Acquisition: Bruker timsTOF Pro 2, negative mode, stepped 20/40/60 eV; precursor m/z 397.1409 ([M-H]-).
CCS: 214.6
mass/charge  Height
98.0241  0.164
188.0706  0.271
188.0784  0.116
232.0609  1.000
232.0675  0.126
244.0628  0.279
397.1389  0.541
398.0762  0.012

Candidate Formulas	C21H22N2O6 (+1.0 ppm), C16H28ClF5OS (+3.1 ppm), C16H23ClN6O4 (+3.1 ppm), C16H26ClF3N4S (-9.3 ppm); 142 CHNOPSFCl formulas within 10 ppm
Formula	C21H22N2O6
Fragments	244.0628 C13H10NO4-; 232.0609 C12H10NO4-; 188.0706 C11H10NO2-; 98.0241 C4H4NO2-
Name	3-({[1-(3,4-dimethoxyphenyl)-5-oxopyrrolidin-3-yl]formamido}methyl)benzoic acid
Smiles	COc1ccc(N2CC(C(=O)NCc3cccc(C(=O)O)c3)CC2=O)cc1OC
